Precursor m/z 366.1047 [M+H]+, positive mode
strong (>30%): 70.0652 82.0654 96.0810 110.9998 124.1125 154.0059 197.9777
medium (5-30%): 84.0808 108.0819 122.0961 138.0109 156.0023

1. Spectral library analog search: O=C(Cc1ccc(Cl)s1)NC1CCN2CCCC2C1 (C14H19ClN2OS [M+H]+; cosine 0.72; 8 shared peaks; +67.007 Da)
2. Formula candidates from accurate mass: C17H20ClN3O2S (+2.6 ppm), C15H13F6N3O (+3.1 ppm), C9H24ClN5O4S2 (+4.4 ppm); 117 CHNOPSFCl formulas within 10 ppm
3. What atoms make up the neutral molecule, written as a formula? C17H20ClN3O2S
4. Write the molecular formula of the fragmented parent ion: C17H21ClN3O2S+
5. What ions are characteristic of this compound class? 84.0808 = tetrahydropyridinium (piperidine type)
6. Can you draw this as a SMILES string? O=C(CSc1nc2cc(Cl)ccc2o1)NC1CCN(C2CC2)CC1
7. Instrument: Bruker timsTOF Pro 2
8. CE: 60 eV
9. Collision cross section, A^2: 187.0
